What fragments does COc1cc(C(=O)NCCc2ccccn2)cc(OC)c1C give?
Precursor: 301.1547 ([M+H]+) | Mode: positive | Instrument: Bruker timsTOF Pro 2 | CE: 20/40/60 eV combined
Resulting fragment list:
m/z 179.071=100 (C10H11O3+); 301.155=44 (C17H21N2O3+); 106.066=36 (C7H8N+); 91.054=26 (C7H7+); 151.076=14 (C9H11O2+); 123.081=13 (C8H11O+); 136.052=12 (C8H8O2+); 121.029=8; 108.057=6 (C7H8O+); 77.039=5 (C6H5+); 79.054=3; 93.070=3 (C7H9+); 93.034=2; 196.098=2 (C10H14NO3+)
Collision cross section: 177.4
